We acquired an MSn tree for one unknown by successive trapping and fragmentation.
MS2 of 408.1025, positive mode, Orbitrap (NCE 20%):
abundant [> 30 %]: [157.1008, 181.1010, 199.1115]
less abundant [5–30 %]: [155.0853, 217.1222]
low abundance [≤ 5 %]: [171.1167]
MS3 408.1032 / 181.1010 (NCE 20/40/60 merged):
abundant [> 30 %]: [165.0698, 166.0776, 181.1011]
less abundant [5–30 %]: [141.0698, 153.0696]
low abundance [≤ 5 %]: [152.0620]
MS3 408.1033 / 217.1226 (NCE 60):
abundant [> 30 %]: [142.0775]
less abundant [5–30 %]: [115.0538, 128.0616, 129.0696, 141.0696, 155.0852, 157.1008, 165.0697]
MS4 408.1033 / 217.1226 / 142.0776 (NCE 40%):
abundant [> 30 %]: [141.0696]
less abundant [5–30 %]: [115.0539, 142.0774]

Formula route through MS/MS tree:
C20H23ClNO4S+, minus C6H10ClNO4S gives C14H13+
C20H23ClNO4S+, minus C6H6ClNO2S gives C14H17O2+, minus C3H7O2 gives C11H10+
1. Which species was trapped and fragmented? [M+H]+
2. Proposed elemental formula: C20H22ClNO4S
3. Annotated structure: Cc1ccc2c(c1CCC(=O)O)CCC(NS(=O)(=O)c1ccc(Cl)cc1)C2
4. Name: terutroban
